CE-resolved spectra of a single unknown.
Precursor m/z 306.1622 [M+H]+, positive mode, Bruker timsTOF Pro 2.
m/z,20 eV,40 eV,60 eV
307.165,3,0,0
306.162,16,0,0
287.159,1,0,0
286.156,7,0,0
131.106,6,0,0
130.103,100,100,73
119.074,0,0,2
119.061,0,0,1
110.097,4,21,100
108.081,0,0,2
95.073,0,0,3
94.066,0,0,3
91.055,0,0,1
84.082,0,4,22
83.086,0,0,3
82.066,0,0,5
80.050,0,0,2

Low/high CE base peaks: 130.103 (C7H13FN+) / 110.097 (C7H12N+).
Fragments: 130.103 C7H13FN+; 110.097 C7H12N+; 84.082 C5H10N+
Formula: C16H20FN3O2
Smiles: CC(C(=O)N1CC(=O)Nc2ccccc21)N1CCC(C)(F)C1
